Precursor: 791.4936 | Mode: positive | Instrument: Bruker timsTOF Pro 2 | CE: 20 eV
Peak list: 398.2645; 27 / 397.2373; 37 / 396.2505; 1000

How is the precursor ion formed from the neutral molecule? [2M+H]+. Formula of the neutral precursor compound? C21H29N7O.
